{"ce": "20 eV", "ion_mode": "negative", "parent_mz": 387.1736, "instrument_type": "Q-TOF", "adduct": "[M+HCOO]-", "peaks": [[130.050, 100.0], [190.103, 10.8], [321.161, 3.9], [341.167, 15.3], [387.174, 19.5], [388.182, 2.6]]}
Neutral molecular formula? C17H24F2N2O3
Label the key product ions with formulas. 341.167 C17H23F2N2O3-; 321.161 C17H22FN2O3-; 190.103 C12H13FN-; 130.050 C5H8NO3-
Which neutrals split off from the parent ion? CH2O2 (formic acid from the adduct) to 341.167
double_bond_equivalents: 6
Write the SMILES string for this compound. COCC(O)CNC(=O)NCC1(c2ccc(F)cc2F)CCCC1
Compound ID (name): 1-{[1-(2,4-difluorophenyl)cyclopentyl]methyl}-3-[(2R)-2-hydroxy-3-methoxypropyl]urea
